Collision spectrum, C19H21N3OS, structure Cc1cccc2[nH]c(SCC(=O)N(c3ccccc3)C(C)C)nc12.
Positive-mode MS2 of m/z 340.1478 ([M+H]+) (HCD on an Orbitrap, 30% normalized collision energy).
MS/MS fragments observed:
Major: 205.043 [C10H9N2OS+]. Moderate: 136.112 [C9H14N+], 177.048 [C9H9N2S+], 340.148 [C19H22N3OS+]. Minor: 94.065 [C6H8N+], 134.060 [C8H8NO+].
